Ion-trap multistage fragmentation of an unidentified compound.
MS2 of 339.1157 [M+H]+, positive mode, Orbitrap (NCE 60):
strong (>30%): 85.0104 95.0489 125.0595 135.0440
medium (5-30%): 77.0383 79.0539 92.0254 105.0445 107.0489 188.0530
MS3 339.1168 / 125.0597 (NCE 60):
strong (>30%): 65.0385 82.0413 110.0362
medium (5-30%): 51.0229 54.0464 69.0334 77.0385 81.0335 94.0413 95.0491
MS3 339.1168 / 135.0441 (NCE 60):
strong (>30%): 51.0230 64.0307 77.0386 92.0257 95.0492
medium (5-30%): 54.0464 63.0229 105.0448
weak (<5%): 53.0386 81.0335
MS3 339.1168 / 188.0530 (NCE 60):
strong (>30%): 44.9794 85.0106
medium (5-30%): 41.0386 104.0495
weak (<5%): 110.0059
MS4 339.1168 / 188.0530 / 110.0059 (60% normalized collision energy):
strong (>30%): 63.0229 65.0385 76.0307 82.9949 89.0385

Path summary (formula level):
C19H19N2O2S+, minus C11H12N2S gives C8H7O2+
C19H19N2O2S+, minus C8H9NO2 gives C11H10NS+, minus C6H6 gives C5H4NS+
{"formula": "C19H18N2O2S", "class": "Benzene and substituted derivatives", "smiles": "COc1cccc(C(=O)NCCc2csc(-c3ccccc3)n2)c1"}
